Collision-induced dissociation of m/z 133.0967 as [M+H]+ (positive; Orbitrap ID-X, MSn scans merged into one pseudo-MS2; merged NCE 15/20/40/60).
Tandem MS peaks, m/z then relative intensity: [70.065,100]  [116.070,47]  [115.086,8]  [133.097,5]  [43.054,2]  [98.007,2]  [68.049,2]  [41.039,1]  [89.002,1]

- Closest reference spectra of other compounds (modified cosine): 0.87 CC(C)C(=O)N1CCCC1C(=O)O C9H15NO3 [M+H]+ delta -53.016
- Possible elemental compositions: C5H12N2O2 (-3.4 ppm)
- What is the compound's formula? C5H12N2O2
- Is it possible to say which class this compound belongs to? Carboxylic acids and derivatives / Amino acids, peptides, and analogues
- How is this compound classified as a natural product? Amino acids and Peptides; Small peptides
- Canonical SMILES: C(=O)(O)C(N)CCCN
- Name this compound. L-ornithine
- Documented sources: Caenorhabditis elegans, Homo sapiens, Saccharomyces cerevisiae and others
